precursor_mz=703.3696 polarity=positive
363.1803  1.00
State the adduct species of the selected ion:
[2M+Na]+
Elemental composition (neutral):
C19H24N4O2
Instrument:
Bruker timsTOF Pro 2
Collision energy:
stepped 20/40/60 eV
Collision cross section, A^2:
247.8
